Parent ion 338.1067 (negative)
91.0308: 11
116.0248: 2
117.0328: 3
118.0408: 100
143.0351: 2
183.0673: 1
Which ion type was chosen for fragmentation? [M-H]-. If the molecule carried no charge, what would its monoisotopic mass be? 339.1132. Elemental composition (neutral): C17H14FN5O2. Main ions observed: 118.0408 C6H4N3-. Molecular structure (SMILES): O=C(NC1CCN(c2ccccc2F)C1=O)c1ccc2nc[nH]c2n1. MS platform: Bruker timsTOF Pro 2. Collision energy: 60 eV. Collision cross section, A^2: 184.6.
